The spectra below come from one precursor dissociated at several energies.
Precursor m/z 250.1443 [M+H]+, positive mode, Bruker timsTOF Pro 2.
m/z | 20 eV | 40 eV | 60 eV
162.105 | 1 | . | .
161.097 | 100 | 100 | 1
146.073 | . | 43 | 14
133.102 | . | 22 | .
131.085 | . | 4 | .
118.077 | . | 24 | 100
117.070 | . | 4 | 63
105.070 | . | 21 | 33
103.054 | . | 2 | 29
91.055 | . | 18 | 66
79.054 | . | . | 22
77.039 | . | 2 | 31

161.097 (C11H13O+) rules the low-energy spectrum, and 118.077 (C9H10+) rules the high-energy one.
fragments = 161.097 C11H13O+, 146.073 C10H10O+, 133.102 C10H13+, 118.077 C9H10+, 117.070 C9H9+, 79.054 C6H7+, 77.039 C6H5+
formula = C14H19NO3
smiles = CC(C)(C)c1ccc(C(=O)NC(C)C(=O)O)cc1
